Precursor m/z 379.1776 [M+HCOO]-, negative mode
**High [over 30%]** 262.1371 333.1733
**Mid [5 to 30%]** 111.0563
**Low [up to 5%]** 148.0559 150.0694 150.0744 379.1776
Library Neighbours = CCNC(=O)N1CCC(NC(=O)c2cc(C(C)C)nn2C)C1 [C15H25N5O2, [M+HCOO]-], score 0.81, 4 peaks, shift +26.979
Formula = C17H23FN4O2
Fragments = 333.1733 C17H22FN4O2-; 262.1371 C14H17FN3O-; 148.0559 C9H7FN-; 111.0563 C5H7N2O-
Groups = urea, benzene ring, pyrrolidine, aryl fluoride
Smiles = CCNC(=O)N1CCC(NC(=O)NC2CCc3ccc(F)cc32)C1
Instrument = Bruker timsTOF Pro 2
Collision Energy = 20/40/60 eV combined
Ccs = 194.2
